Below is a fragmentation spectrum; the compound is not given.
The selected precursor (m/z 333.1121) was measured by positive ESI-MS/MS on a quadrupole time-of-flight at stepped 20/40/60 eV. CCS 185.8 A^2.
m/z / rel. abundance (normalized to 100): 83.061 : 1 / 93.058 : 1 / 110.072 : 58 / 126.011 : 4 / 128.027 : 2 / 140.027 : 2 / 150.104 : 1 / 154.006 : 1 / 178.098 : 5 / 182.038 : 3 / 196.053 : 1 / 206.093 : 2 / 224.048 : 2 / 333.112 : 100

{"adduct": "[M+H]+", "fragments": "178.098 C9H12N3O+; 126.011 C6H5ClN+; 110.072 C5H8N3+", "formula": "C16H17ClN4O2", "groups": "amide, lactam, benzene ring, pyrazole, aryl chloride", "smiles": "Cn1cc(N2CC(C(=O)Nc3ccc(Cl)cc3)CCC2=O)cn1"}
